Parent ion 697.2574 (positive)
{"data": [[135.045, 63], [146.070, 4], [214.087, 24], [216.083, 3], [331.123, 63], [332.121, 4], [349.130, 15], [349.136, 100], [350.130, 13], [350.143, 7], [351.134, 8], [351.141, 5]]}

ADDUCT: [2M+H]+
FORMULA: C16H20N4O3S
PRECURSOR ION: C32H41N8O6S2+
RDBE: 9
GROUPS: carboxylic acid, thioether, benzene ring, morpholine
SMILES: CCn1c(SCc2cccc(C(=O)O)c2)nnc1N1CCOCC1
NAME: 3-({[4-ethyl-5-(morpholin-4-yl)-4H-1,2,4-triazol-3-yl]sulfanyl}methyl)benzoic acid
INSTRUMENT: Bruker timsTOF Pro 2
COLLISION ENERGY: 60 eV
CCS: 241.4
